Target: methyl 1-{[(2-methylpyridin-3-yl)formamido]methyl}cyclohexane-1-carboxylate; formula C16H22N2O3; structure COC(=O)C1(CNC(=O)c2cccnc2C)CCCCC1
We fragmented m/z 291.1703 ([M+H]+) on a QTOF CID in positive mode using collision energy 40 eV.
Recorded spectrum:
m/z (Th)   Height     Ion
--------------------------------
92.0499    0.317      C6H6N+
93.0579    0.061      C6H7N+
112.1126   0.048      C7H14N+
120.0448   1.000      C7H6NO+
122.0602   0.040      C7H8NO+
149.0718   0.409      C8H9N2O+
291.1709   0.115      C16H23N2O3+
